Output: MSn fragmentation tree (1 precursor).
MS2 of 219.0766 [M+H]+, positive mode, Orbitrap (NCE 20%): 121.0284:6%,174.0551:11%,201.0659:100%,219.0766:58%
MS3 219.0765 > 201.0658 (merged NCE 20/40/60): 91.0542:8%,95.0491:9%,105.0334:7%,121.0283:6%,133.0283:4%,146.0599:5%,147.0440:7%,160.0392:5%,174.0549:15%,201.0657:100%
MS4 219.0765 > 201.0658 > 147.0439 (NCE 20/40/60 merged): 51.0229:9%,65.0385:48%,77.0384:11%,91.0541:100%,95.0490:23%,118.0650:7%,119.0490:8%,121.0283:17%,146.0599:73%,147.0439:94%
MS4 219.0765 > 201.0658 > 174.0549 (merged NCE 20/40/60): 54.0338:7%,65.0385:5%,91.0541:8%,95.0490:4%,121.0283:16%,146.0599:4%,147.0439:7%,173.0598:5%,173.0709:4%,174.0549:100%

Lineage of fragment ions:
C11H11N2O3+ -(H2O)-> C11H9N2O2+ -(C2H2N2)-> C9H7O2+
C11H11N2O3+ -(H2O)-> C11H9N2O2+ -(CHN)-> C10H8NO2+
What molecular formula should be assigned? C11H10N2O3. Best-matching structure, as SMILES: Cn1cc(Oc2ccccc2C(=O)O)cn1.
